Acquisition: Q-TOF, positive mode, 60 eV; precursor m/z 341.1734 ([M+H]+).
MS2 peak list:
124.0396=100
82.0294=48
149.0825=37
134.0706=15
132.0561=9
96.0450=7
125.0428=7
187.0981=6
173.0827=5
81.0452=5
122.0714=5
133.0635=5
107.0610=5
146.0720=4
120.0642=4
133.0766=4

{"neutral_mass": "340.1648", "candidate_formulas": "C15H33O2PS2 (+0.5 ppm), C13H28N2O6S (-2.0 ppm), C17H20N6O2 (+4.0 ppm), C13H25FN2O7 (+4.5 ppm); 46 CHNOPSFCl formulas within 10 ppm", "formula": "C17H20N6O2", "precursor_ion": "C17H21N6O2+", "fragments": "149.0825 C7H9N4+; 134.0706 C7H8N3+; 132.0561 C7H6N3+; 124.0396 C6H6NO2+; 82.0294 C4H4NO+", "smiles": "Cc1cn2nc(NC3CCN(C(=O)c4nc(C)oc4C)C3)ccc2n1"}
